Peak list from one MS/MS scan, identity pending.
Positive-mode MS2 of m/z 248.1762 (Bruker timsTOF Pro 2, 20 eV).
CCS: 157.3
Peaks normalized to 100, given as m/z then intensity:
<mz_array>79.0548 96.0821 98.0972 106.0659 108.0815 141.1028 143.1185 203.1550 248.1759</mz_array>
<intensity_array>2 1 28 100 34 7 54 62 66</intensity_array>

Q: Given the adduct [M+H]+, what is the neutral mass? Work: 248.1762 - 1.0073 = 247.1689 Da.
Candidate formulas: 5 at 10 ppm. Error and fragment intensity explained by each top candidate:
C14H21N3O +1.9 ppm, 100%
C11H22FN3O2 -2.8 ppm, 53%
C12H26NO2P -4.8 ppm, 32%
C13H26ClNO -5.5 ppm, 31%
C7H18FN9 +8.1 ppm, 44%
In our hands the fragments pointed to C14H21N3O: +1.9 ppm, RDBE 6.
Diagnostic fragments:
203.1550 C13H19N2+, loss of formamide (or NH3 + CO) (CH3NO)
143.1185 C7H15N2O+, loss of C7H7N
141.1028 C7H13N2O+, loss of C7H9N
108.0815 C7H10N+, loss of C7H12N2O
106.0659 C7H8N+, loss of C7H14N2O
98.0972 C6H12N+, loss of C8H10N2O
These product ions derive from Cc1ncccc1CN1CCCCC1(C)C(N)=O, molecular formula C14H21N3O.
